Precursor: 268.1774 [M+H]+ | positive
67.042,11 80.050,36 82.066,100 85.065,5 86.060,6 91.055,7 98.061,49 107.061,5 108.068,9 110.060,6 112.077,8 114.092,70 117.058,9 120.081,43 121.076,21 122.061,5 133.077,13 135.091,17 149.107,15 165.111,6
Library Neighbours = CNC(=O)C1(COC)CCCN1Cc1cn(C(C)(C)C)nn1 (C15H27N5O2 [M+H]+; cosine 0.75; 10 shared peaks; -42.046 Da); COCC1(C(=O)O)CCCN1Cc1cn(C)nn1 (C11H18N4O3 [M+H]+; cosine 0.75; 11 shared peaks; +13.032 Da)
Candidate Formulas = C12H21N5O2 (+2.2 ppm), C10H26N3O3P (-3.9 ppm), C11H26ClN3O2 (-4.6 ppm), C7H22ClN9 (+5.4 ppm), C11H25NO6 (+7.2 ppm); 6 CHNOPSFCl formulas within 10 ppm
Formula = C12H21N5O2
Fragments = 135.091 C8H11N2+; 133.077 C8H9N2+; 121.076 C7H9N2+; 114.092 C6H12NO+; 98.061 C5H8NO+; 82.066 C5H8N+; 80.050 C5H6N+; 67.042 C4H5N+
Rdbe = 5
Smiles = CNC(=O)C1(COC)CCCN1Cc1cn(C)nn1
Instrument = Bruker timsTOF Pro 2
Collision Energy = 60 eV
Ccs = 160.3
